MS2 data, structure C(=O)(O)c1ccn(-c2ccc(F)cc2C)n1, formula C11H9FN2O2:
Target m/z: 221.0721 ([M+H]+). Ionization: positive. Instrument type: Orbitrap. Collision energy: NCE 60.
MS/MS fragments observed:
strong (>30%): 148.0553 160.0426 [C9H5FN2+]
medium (5-30%): 109.0444 [C7H6F+] 121.0444 128.0490 133.0318 135.0474 146.0397 [C9H5FN+] 173.0506 [C10H6FN2+] 221.0717 [C11H10FN2O2+]
weak (<5%): 83.0287 91.0538 [C7H7+] 108.0365 [C7H5F+] 119.0487 122.0396 129.0443 155.0599 [C10H7N2+] 164.0502 174.0584 [C10H7FN2+]
